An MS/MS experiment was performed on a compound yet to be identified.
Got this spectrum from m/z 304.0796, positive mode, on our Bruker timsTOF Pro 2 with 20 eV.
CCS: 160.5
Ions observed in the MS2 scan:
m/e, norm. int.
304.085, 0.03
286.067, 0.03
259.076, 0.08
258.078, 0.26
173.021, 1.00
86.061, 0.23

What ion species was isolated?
[M+H]+
Exact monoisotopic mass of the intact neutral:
303.0718
Proposed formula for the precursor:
C13H13F3NO4+
Formula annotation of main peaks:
258.078 C12H11F3NO2+, 86.061 C4H8NO+
Identify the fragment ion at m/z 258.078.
C12H11F3NO2+
Losses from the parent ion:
CH2O2 (formic acid (or H2O + CO)) to 258.078
Formula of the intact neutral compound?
C13H12F3NO4
Note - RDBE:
7
Q: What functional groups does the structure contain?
carboxylic acid, amide, benzene ring, morpholine, trifluoromethyl
Proposed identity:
4-[3-(trifluoromethyl)benzoyl]morpholine-3-carboxylic acid
Write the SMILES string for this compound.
C1(C(=O)O)COCCN1C(=O)c1cccc(C(F)(F)F)c1
